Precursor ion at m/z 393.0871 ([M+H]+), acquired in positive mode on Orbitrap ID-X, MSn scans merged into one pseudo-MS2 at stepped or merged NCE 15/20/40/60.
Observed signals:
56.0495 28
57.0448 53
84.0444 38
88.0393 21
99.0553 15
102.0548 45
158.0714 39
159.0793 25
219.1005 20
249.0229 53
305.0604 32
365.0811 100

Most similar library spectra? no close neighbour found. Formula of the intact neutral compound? C16H14ClFN6O3. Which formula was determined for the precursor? C16H15ClFN6O3+. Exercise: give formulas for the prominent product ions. 102.0548 C4H8NO2+, 88.0393 C3H6NO2+, 84.0444 C4H6NO+, 56.0495 C3H6N+. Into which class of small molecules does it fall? Azoles / Tetrazoles. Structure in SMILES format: NC(CC(=O)O)Cn1nnc(-c2ccc(Oc3ncc(Cl)cc3F)cc2)n1.
